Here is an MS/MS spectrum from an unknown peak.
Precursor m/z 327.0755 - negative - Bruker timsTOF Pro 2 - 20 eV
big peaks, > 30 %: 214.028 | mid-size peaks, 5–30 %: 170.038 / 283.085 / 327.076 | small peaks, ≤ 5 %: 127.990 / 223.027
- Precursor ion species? [M-H]-
- Candidate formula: C14H17ClN2O5
- What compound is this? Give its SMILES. CC(C)Oc1ncc(C(=O)N2CCOCC2C(=O)O)cc1Cl
